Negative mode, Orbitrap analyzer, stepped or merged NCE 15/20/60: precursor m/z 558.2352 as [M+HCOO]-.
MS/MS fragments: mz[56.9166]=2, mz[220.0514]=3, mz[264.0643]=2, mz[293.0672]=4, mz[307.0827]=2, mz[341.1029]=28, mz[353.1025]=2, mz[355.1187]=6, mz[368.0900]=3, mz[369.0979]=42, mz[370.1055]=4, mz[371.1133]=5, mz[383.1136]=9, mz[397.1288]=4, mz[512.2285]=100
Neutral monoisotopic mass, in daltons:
513.2376
Assign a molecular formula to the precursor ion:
C30H32N5O6-
Dominant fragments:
512.2285 C29H30N5O4-, 397.1288 C23H17N4O3-, 383.1136 C22H15N4O3-, 371.1133 C21H15N4O3-, 369.0979 C21H13N4O3-
Give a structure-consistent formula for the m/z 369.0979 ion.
C21H13N4O3-
What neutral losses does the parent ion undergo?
CH2O2 (formic acid from the adduct) to 512.2285
Candidate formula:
C29H31N5O4
IHD?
17
Chemical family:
Benzene and substituted derivatives / Anilides
Identify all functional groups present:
amide; methoxy; tertiary amine; aniline nitrogen; benzene ring; morpholine; pyrimidine
Suggested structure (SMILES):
COc1cc2c(Nc3ccc(NC(=O)c4ccccc4)cc3)ncnc2cc1OCCCN1CCOCC1
